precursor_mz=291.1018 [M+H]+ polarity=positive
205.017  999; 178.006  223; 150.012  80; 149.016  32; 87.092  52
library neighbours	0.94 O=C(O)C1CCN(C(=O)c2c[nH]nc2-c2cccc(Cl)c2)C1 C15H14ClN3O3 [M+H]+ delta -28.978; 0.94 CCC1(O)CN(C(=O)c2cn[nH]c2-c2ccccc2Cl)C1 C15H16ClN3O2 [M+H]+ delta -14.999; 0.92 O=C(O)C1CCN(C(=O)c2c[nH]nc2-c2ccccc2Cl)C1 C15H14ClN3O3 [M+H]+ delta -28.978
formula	C14H15ClN4O
groups	amide, primary amine, benzene ring, pyrrolidine, pyrazole, aryl chloride
smiles	NC1CCN(C(=O)c2c[nH]nc2-c2ccccc2Cl)C1
instrument	Bruker timsTOF Pro 2
collision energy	40 eV
ccs	162.5
